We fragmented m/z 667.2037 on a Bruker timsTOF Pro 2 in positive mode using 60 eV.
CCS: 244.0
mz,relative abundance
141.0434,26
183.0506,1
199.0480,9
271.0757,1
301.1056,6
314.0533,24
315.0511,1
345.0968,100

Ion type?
[2M+Na]+
Neutral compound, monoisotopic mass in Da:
322.1066
Predicted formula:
C17H14N4O3
Top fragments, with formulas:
345.0968 C17H14N4NaO3+; 314.0533 C16H9N3NaO3+; 141.0434 C7H6N2Na+
Double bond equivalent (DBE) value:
13
Structure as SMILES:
n1cc(C(=O)Nc2ccccc2C(=O)NC)c(=O)n2ccccc12
Name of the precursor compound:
N-[2-(methylcarbamoyl)phenyl]-4-oxo-4H-pyrido[1,2-a]pyrimidine-3-carboxamide
